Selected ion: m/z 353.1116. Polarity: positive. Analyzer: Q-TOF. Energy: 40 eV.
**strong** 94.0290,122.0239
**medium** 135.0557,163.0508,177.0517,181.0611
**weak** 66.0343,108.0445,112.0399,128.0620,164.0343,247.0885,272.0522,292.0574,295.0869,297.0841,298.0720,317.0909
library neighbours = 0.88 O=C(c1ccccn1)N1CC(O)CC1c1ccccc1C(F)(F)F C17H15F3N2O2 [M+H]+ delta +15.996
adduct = [M+H]+
formula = C17H15F3N2O3
fragments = 181.0611 C8H9N2O3+, 135.0557 C7H7N2O+, 122.0239 C6H4NO2+, 94.0290 C5H4NO+, 66.0343 C4H4N+
groups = amide; alcohol; benzene ring; pyridine; pyrrolidine; trifluoromethyl
smiles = N1(C(=O)c2cccc(=O)[nH]2)CC(O)CC1c1cccc(C(F)(F)F)c1
name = 6-{4-hydroxy-2-[3-(trifluoromethyl)phenyl]pyrrolidine-1-carbonyl}-1,2-dihydropyridin-2-one
